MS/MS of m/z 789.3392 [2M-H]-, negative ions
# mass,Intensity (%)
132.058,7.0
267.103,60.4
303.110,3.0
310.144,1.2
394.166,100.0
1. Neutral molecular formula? C23H25NO5
2. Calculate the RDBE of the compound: 12
3. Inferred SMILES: O=C(O)CC1CN(C(=O)C2CC2c2ccc(OCc3ccccc3)cc2)CCO1
4. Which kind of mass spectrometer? Bruker timsTOF Pro 2
5. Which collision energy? 20/40/60 eV combined
6. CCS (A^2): 275.1
